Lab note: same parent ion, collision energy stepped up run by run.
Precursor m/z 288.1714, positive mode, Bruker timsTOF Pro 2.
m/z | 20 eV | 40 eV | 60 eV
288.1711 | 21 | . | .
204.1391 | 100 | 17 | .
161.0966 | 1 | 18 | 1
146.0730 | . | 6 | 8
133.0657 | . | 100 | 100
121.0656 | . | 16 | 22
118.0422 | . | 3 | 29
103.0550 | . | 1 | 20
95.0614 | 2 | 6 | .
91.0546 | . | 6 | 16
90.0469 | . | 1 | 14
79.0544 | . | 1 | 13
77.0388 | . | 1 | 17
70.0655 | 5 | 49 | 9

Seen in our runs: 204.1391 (C13H18NO+) tops the low-energy scan, 133.0657 (C9H9O+) tops the high-energy scan.
Q: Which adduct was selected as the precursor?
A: [M+H]+
Q: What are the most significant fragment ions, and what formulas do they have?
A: 204.1391 C13H18NO+; 161.0966 C11H13O+; 133.0657 C9H9O+; 121.0656 C8H9O+; 118.0422 C6H4N3+; 103.0550 C8H7+; 91.0546 C7H7+; 90.0469 C7H6+
Q: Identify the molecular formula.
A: C16H21N3O2
Q: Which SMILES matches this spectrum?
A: COc1ccc(C2CCN(Cc3noc(C)n3)CC2)cc1
Q: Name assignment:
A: 4-(4-methoxyphenyl)-1-[(5-methyl-1,2,4-oxadiazol-3-yl)methyl]piperidine
